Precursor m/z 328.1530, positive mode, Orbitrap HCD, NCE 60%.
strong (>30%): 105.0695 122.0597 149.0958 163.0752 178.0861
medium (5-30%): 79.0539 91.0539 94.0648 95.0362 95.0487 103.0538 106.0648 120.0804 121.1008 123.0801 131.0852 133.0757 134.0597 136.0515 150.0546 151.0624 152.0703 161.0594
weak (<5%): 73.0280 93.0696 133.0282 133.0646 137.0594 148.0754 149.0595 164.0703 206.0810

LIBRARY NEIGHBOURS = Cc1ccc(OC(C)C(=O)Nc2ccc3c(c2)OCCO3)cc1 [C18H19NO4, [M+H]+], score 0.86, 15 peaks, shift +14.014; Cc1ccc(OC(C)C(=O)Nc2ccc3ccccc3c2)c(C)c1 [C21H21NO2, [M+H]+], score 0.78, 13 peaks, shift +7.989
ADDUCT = [M+H]+
FORMULA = C19H21NO4
SMILES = Cc1cc(C)cc(OC(C)C(=O)Nc2ccc3c(c2)OCCO3)c1
